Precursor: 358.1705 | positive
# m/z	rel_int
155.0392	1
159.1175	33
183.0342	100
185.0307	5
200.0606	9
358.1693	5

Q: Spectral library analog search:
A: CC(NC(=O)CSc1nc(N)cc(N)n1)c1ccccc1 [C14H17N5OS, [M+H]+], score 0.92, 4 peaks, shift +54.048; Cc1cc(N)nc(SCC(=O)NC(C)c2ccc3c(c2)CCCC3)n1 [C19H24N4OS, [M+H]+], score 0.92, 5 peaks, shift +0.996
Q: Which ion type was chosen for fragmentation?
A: [M+H]+
Q: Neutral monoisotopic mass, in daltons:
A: 357.1623
Q: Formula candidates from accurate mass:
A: C15H21F6N3 (-2.1 ppm), C16H28N3O2PS (-2.1 ppm), C18H23N5OS (+2.5 ppm), C15H21F2N5O3 (+5.5 ppm), C13H28ClN3O6 (-9.6 ppm); 51 CHNOPSFCl formulas within 10 ppm
Q: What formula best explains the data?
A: C18H23N5OS
Q: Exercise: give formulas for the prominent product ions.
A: 200.0606 C6H10N5OS+, 183.0342 C6H7N4OS+, 159.1175 C12H15+
Q: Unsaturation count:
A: 10
Q: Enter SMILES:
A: CC(NC(=O)CSc1nc(N)cc(N)n1)c1ccc2c(c1)CCCC2
Q: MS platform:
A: Bruker timsTOF Pro 2
Q: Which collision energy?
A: 20 eV
Q: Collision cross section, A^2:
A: 195.3
